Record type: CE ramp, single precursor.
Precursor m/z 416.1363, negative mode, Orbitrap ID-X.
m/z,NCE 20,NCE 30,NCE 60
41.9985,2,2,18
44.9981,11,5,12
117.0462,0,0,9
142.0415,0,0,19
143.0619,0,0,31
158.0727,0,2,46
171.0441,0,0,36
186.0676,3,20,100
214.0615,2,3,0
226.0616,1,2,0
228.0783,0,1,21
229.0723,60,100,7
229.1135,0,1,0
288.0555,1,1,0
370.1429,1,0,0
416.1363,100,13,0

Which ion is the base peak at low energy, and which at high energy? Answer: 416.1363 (C22H18N5O4-) and 186.0676 (C10H8N3O-), respectively.
ADDUCT	[M-H]-
FRAGMENTS	229.0723 C11H9N4O2-; 228.0783 C12H10N3O2-; 186.0676 C10H8N3O-; 158.0727 C9H8N3-; 143.0619 C9H7N2-; 142.0415 C8H4N3-; 41.9985 CNO-
FORMULA	C22H19N5O4
SMILES	CC1(c2cccc(-c3noc(CN4CCc5ccccc5C4=O)n3)c2)NC(=O)NC1=O
